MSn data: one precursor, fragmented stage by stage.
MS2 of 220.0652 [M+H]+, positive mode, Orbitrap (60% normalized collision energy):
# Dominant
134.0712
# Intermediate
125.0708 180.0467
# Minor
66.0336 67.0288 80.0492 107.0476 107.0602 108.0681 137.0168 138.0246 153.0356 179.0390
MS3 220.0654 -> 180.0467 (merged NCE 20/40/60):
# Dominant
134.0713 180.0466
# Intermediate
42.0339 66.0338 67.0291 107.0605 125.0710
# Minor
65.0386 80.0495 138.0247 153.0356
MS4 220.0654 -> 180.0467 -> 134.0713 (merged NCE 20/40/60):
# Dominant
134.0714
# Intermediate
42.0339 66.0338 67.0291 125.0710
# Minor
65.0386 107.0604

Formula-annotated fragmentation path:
C9H10N5S+ -(C2H2N)-> C7H8N4S+ -(NS)-> C7H8N3+
Which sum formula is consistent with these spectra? C9H9N5S
Propose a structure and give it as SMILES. Cc1cc(C)n2nc(SCC#N)nc2n1
